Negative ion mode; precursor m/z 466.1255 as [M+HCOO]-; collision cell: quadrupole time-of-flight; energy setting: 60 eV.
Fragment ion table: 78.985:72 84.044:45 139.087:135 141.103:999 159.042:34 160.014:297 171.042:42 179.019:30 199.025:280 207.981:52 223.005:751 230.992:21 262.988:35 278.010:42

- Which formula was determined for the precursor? C18H23F3N3O6S-
- Main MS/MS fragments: 223.005 C8H6F3O2S-; 141.103 C7H13N2O-; 139.087 C7H11N2O-
- Neutral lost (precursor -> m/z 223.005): C10H17N3O4
- From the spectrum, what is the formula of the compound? C17H22F3N3O4S
- RDB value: 7
- Substructures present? amide; urea; benzene ring; piperidine; trifluoromethyl
- Give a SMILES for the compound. CC(=O)NC1CCN(C(=O)NCc2cc(C(F)(F)F)cc(S(C)(=O)=O)c2)CC1
